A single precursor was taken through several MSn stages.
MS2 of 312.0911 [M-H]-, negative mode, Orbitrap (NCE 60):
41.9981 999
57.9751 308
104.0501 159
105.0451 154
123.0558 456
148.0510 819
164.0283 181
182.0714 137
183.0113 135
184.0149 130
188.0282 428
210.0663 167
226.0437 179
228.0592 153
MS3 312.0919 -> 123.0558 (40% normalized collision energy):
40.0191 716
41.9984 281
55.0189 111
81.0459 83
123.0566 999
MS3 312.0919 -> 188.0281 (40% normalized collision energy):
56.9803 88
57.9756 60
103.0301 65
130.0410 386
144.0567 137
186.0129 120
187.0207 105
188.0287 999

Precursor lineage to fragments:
C15H14N5OS- -(C9H7N3S)-> C6H7N2O-
C15H14N5OS- -(C6H8N2O)-> C9H6N3S-
- Which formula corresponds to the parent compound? C15H15N5OS
- Any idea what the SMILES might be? Cc1nc2c(c(=O)[nH]1)CN(c1ncnc3sc(C)c(C)c13)C2
